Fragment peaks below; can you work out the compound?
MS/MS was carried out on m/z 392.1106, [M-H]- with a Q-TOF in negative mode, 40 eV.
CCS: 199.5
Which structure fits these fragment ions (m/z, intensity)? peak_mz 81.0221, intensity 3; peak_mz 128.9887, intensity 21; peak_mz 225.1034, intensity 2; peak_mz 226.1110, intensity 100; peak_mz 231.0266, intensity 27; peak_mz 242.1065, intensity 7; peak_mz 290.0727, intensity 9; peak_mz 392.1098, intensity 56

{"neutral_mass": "393.1181", "precursor_ion": "C18H22N3O3S2-", "formula": "C18H23N3O3S2", "smiles": "CC(C)c1ccccc1NC(=O)c1cc(S(=O)(=O)N2CCSCC2)c[nH]1"}
